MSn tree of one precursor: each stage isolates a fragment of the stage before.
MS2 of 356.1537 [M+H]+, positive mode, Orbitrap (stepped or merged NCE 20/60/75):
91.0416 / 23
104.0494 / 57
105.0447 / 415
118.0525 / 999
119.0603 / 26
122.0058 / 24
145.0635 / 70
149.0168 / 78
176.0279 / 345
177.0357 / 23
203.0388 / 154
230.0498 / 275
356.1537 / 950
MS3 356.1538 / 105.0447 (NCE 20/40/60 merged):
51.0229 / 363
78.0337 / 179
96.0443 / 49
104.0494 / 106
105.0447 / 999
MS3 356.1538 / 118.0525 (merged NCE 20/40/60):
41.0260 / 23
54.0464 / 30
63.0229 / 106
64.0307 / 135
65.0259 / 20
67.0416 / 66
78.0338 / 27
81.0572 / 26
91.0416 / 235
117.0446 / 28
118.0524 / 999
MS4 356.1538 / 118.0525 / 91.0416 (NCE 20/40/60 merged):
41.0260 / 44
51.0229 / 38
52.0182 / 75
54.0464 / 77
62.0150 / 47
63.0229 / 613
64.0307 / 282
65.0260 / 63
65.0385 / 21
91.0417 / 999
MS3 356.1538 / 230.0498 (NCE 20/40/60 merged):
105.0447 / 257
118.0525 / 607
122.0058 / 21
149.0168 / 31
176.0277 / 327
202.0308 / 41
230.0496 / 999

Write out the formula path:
C18H22N5OS+, minus C8H14O gives C10H8N5S+
FORMULA: C18H21N5OS
SMILES: c1cncc(-c2cn3nc(N4CCOC5(CCCCC5)C4)sc3n2)c1
